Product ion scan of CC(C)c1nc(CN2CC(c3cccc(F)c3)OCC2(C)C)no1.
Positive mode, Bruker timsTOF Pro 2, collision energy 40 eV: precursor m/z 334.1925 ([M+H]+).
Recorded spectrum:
# +++, above 30% of base peak
123.0609 [C8H8F+]	150.0719 [C9H9FN+]
# ++, 5-30%
103.0547 [C8H7+]	109.0452 [C7H6F+]	122.0529 [C8H7F+]	133.0452 [C9H6F+]	135.0484 [C8H6FN+]	148.0562 [C9H7FN+]	152.0867 [C9H11FN+]	222.1294 [C13H17FNO+]
# +, below 5%
121.0453 [C8H6F+]	130.0656 [C9H8N+]	163.0675	175.0669	192.0924 [C10H11FN3+]
CCS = 182.8
